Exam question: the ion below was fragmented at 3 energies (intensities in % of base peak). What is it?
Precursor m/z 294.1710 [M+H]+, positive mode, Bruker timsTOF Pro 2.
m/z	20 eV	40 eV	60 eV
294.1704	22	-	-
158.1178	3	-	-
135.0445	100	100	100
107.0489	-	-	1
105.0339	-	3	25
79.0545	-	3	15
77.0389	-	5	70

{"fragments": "135.0445 C8H7O2+, 105.0339 C7H5O+, 79.0545 C6H7+, 77.0389 C6H5+", "formula": "C16H23NO4", "smiles": "OC(COCc1ccc2c(c1)OCO2)CN1CCCCC1"}
